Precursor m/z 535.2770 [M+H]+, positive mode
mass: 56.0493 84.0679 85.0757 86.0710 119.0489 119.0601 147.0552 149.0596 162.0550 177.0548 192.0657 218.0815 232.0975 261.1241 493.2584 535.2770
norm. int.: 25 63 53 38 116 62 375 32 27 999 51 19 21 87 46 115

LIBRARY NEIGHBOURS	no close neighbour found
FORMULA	C27H34N8O4
FRAGMENTS	177.0548 C10H9O3+; 147.0552 C8H7N2O+; 119.0489 C8H7O+
SMILES	COC(=O)c1cc(CN2CCN(C(=N)N)CC2)cc(C(=O)N2CCN(C(=O)c3ccc(C(=N)N)cc3)CC2)c1
INSTRUMENT	Orbitrap ID-X
COLLISION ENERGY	merged NCE 20/45/60
